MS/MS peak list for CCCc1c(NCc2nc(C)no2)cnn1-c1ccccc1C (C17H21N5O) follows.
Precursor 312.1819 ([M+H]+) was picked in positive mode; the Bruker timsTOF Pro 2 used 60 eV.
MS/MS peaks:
# large (over 30%)
91.0551 [C7H7+] 118.0659
# medium (5 to 30%)
117.0586 130.0659 144.0819 183.0881 184.0885 [C11H10N3+]
